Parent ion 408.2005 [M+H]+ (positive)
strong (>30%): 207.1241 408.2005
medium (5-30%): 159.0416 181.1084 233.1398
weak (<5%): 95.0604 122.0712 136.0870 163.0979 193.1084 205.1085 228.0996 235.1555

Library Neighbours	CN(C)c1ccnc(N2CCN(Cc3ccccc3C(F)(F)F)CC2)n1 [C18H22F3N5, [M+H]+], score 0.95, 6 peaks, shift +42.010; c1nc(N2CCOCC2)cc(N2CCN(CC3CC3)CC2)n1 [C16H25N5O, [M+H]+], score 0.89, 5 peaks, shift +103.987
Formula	C20H24F3N5O
Groups	tertiary amine, benzene ring, piperazine, morpholine, pyrimidine, trifluoromethyl
Smiles	FC(F)(F)c1cccc(CN2CCN(c3nccc(N4CCOCC4)n3)CC2)c1
Instrument	Orbitrap ID-X
Collision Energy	stepped or merged NCE 20/45/60
